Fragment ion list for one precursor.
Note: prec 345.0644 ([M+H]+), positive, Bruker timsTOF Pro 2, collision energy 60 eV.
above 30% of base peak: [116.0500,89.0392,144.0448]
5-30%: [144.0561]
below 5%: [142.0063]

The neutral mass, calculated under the [M+H]+ assumption, is 345.0644 - 1.0073 = 344.0571 Da.
formula_candidates=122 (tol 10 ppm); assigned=C17H13ClN2O4; error=+2.1 ppm; rdbe=12
Going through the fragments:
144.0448 C9H6NO+, loss of C8H8ClNO3
116.0500 C8H6N+, loss of C9H8ClNO4
89.0392 C7H5+, loss of C10H9ClN2O4
Putative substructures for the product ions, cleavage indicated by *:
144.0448 *C(=O)c1ccc(CC#N)cc1
116.0500 *c1ccc(CC#N)cc1
89.0392 *Cc1ccc(*)cc1
Record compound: 2-{2-chloro-4-[4-(cyanomethyl)benzamido]phenoxy}acetic acid [C17H13ClN2O4] N#CCc1ccc(C(=O)Nc2ccc(OCC(=O)O)c(Cl)c2)cc1
